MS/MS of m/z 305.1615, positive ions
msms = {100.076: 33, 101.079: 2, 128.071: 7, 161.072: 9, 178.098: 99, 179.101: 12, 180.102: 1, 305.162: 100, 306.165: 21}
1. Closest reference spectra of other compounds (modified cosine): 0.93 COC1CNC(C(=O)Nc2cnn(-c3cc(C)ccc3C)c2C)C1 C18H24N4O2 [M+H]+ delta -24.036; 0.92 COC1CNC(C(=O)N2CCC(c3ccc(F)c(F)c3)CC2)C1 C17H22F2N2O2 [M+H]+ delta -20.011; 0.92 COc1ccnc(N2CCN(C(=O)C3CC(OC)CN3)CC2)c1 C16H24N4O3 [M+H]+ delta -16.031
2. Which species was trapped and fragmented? [M+H]+
3. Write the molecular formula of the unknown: C15H20N4O3
4. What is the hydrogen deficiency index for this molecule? 8
5. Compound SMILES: C(Cn1c(=O)[nH]c2ccccc21)NC(=O)C1NCCOC1C
6. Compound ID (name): (2R,3S)-2-methyl-N-[2-(2-oxo-2,3-dihydro-1H-1,3-benzodiazol-1-yl)ethyl]morpholine-3-carboxamide
7. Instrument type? Bruker timsTOF Pro 2
8. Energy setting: 20 eV
9. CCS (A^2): 168.9
